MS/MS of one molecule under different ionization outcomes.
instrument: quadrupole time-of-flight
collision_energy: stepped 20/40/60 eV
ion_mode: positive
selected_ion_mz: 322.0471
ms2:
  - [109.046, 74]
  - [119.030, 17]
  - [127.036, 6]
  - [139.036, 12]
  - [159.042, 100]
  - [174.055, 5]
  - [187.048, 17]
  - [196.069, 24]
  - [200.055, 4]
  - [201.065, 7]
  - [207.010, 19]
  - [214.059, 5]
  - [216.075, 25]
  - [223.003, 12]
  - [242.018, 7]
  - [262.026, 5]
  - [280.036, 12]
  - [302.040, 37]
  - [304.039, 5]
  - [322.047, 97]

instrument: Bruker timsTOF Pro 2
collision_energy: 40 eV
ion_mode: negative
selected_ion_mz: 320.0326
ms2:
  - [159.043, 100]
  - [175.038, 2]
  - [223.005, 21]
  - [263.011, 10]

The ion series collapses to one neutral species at 321.0398 from 322.0471 as [M+H]+, 321.0399 from 320.0326 as [M-H]-.
Formula: C11H10F3N3O3S
Fragments: from the [M-H]- precursor, 223.005 C8H6F3O2S-; 159.043 C8H6F3-
Smiles: Cc1nc(NS(=O)(=O)c2ccc(C)c(C(F)(F)F)c2)no1
